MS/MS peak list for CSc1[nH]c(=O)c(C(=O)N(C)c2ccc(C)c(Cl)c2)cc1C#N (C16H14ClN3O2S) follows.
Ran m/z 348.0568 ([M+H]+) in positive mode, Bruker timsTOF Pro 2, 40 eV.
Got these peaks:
strong (>30%): 145.0041 193.0071
medium (5-30%): 125.0177 141.0346 156.0586
weak (<5%): 117.0098
